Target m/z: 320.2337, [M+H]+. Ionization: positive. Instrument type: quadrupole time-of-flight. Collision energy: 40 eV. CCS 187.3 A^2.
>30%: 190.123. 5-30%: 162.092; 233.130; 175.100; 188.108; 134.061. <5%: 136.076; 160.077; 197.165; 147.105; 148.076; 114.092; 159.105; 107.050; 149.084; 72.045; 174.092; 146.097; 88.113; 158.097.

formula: C18H29N3O2
smiles: N(CC)(CCC)C(=O)NC1CCCN(c2cccc(OC)c2)C1
name: 3-ethyl-1-[1-(3-methoxyphenyl)piperidin-3-yl]-3-propylurea
